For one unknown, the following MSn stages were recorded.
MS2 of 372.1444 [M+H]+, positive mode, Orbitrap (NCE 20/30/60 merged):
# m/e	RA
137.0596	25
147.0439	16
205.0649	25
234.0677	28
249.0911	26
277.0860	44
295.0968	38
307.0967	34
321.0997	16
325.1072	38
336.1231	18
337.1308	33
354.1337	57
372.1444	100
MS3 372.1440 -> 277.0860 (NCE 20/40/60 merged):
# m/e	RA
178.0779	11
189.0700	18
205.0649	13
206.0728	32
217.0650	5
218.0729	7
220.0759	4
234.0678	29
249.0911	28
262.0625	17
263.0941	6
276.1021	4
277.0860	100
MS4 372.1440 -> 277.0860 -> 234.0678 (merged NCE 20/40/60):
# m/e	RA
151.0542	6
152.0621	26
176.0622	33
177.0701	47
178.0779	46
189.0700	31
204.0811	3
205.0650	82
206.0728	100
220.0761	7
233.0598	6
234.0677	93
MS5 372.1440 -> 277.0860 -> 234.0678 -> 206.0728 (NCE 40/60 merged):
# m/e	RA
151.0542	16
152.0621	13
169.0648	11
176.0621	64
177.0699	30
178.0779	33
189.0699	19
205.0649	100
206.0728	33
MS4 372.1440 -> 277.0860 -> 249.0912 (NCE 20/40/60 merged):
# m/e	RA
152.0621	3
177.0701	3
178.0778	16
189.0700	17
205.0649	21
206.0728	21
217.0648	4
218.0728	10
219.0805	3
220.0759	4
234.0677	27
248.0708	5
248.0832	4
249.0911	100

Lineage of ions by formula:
C20H22NO6+ -(C2H9NO3)-> C18H13O3+ -(C2H3O)-> C16H10O2+ -(CO)-> C15H10O+
C20H22NO6+ -(C2H9NO3)-> C18H13O3+ -(CO)-> C17H13O2+
Q: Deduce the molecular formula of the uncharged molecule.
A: C20H21NO6
Q: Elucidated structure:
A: COc1cc2c(cc1O)C1(Cc3ccc4c(c3C1O)OCO4)[N+](C)([O-])CC2
Q: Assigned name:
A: Fumaritine N-oxide
Q: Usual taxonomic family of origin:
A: Papaveraceae
